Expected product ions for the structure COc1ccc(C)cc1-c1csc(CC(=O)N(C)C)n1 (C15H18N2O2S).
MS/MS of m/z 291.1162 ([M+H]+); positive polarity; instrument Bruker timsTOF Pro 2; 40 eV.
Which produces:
72.045 189 C3H6NO+
105.070 74 C8H9+
133.066 144
145.065 278
147.069 124
160.076 120
163.021 124
164.030 323
177.037 235
178.045 454
184.076 98
185.084 136
198.055 73
203.041 80 C11H9NOS+
205.055 136 C11H11NOS+
218.064 999 C12H12NOS+
220.065 105
231.035 798 C12H9NO2S+
233.036 63
246.059 524 C13H12NO2S+
Collision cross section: 165.9
